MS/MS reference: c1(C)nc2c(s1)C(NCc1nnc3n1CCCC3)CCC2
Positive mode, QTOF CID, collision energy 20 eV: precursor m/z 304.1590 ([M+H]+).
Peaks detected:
+++ [above 30% of base peak]: [153.1140 [C7H13N4+]]
++ [5-30%]: [136.0870 [C7H10N3+]; 152.0531 [C8H10NS+]]
+ [below 5%]: [124.0865 [C6H10N3+]; 304.1570 [C15H22N5S+]]
Collision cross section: 169.9
